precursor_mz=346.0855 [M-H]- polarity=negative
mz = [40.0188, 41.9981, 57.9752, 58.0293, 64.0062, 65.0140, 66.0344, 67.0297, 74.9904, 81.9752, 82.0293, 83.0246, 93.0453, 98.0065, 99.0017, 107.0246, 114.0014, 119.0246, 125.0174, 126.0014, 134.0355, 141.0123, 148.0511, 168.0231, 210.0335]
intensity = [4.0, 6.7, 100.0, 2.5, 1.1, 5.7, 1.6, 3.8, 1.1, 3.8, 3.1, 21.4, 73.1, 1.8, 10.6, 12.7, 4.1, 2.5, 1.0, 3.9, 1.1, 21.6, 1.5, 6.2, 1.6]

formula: C16H17N3O4S
fragments: 141.0123 C5H5N2OS-; 99.0017 C3H3N2S-; 41.9981 CNO-
diagnostic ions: 41.9981 = cyanate
smiles: COc1ccc2c(c1)OCCN(C(=O)c1csc(NC(C)=O)n1)C2
instrument: Orbitrap ID-X
collision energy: 60% (normalized)
